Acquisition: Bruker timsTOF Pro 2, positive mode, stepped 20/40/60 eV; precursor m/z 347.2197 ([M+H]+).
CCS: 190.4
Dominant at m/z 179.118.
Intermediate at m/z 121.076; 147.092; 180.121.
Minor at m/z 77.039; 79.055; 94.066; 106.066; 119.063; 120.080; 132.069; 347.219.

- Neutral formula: C17H26N6O2
- SMILES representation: COCCn1cc2c(n1)C(NC(=O)c1cn(C(C)(C)C)nn1)CCC2
